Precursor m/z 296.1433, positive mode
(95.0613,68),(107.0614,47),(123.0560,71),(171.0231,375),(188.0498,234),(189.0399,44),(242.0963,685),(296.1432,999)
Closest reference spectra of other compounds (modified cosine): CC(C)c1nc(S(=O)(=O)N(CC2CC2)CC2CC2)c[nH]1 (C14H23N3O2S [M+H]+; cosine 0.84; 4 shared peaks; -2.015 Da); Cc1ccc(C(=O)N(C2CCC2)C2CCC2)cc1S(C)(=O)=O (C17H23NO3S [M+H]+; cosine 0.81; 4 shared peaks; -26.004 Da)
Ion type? [M+H]+
Q: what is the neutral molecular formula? C14H21N3O2S
Main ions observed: 242.0963 C10H16N3O2S+; 107.0614 C6H7N2+; 95.0613 C5H7N2+
What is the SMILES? O=S(=O)(c1cnc2n1CCC2)N(C1CCC1)C1CCC1
Proper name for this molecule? N,N-dicyclobutyl-5H,6H,7H-pyrrolo[1,2-a]imidazole-3-sulfonamide
MS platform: Bruker timsTOF Pro 2
Energy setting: stepped 20/40/60 eV
CCS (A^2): 170.8
